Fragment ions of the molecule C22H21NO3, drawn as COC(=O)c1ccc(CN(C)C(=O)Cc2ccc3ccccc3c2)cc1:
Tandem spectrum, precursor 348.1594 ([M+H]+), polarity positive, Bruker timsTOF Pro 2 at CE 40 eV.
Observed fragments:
**30-100%** 149.060 [C9H9O2+]	121.065 [C8H9O+]
**5-30%** 141.070 [C11H9+]
**0-5%** 259.112 [C19H15O+]	229.102	118.041 [C8H6O+]	91.055 [C7H7+]
